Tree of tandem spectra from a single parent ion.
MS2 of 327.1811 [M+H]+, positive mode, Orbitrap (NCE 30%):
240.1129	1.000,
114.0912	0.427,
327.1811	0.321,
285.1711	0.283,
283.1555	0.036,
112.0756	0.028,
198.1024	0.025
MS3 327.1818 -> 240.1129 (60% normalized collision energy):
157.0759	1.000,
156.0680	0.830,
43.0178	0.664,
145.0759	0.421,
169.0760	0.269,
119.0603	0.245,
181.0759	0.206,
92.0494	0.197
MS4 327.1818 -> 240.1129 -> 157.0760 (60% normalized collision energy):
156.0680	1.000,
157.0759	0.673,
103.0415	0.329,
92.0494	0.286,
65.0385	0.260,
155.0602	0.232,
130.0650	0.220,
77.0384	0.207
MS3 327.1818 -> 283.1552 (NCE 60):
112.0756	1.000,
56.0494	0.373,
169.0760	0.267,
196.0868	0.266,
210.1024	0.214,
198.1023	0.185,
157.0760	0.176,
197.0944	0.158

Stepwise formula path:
C18H23N4O2+ -(C4H9NO)-> C14H14N3O+
C18H23N4O2+ -(C2H4O)-> C16H19N4O+
Which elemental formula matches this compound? C18H22N4O2
Write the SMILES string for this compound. Cc1nn2c3ccccc3n(CCN3CCOCC3)c2c1C(C)=O
